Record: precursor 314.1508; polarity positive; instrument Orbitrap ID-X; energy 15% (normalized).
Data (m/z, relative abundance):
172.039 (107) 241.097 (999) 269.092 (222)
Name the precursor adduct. [M+H]+
Monoisotopic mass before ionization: 313.1426
Formula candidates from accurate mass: C14H20FN3O4 (-0.8 ppm), C17H19N3O3 (+2.8 ppm), C14H23ClF3NO (+4.8 ppm); 16 CHNOPSFCl formulas within 5 ppm
Neutral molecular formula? C17H19N3O3
Present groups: amide; benzene ring; pyrrolidine
In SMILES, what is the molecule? CN(C)C(=O)C1CCCN1C(=O)c1ocnc1-c1ccccc1
